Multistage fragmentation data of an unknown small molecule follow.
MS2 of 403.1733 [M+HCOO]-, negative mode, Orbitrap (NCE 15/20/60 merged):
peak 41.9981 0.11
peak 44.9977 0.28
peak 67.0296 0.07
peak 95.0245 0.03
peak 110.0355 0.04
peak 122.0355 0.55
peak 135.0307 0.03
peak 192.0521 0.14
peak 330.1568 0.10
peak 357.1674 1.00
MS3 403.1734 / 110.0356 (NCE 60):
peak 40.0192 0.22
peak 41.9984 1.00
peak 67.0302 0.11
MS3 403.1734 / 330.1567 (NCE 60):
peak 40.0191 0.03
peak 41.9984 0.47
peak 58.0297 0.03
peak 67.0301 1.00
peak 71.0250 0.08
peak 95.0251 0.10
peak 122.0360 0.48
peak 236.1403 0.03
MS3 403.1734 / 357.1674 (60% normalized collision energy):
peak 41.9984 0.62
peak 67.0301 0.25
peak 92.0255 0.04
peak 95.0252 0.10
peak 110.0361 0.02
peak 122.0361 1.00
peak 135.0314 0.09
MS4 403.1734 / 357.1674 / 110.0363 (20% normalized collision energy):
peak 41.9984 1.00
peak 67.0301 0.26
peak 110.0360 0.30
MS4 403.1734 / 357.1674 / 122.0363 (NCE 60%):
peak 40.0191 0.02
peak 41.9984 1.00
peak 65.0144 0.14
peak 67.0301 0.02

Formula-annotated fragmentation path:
C18H23N6O5-, minus C2H3NO2 gives C16H20N5O3-
C18H23N6O5-, minus CH2O2 gives C17H21N6O3-
{"formula": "C17H22N6O3", "smiles": "O=C(Cn1ncn2nccc2c1=O)NC1CC(=O)N(C2CCCCC2)C1"}
